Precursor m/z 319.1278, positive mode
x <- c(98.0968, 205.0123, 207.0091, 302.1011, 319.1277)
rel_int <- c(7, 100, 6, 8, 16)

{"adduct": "[M+H]+", "formula": "C17H19FN2OS", "fragments": "302.1011 C17H17FNOS+; 205.0123 C11H6FOS+; 98.0968 C6H12N+", "groups": "amide; primary amine; benzene ring; piperidine; thiophene; aryl fluoride", "smiles": "c1(-c2ccc(C(=O)N3CCC(N)CC3C)s2)ccc(F)cc1", "instrument": "Bruker timsTOF Pro 2", "collision_energy": "20 eV", "ccs": "175.6"}
